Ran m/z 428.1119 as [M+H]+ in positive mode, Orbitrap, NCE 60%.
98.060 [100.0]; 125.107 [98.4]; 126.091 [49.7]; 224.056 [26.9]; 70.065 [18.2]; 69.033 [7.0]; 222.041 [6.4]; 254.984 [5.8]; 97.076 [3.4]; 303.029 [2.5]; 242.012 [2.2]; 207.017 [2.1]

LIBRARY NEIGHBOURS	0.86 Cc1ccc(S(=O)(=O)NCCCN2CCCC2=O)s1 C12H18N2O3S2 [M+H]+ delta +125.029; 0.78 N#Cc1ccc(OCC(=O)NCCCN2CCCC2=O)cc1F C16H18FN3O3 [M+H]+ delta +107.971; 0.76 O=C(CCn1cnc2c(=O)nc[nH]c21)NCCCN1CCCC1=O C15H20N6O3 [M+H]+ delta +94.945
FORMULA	C18H25N3O3S3
FRAGMENTS	224.056 C11H14NS2+, 126.091 C7H12NO+, 125.107 C7H13N2+, 98.060 C5H8NO+, 70.065 C4H8N+
SMILES	CC(C)(C)c1csc(-c2csc(S(=O)(=O)NCCCN3CCCC3=O)c2)n1
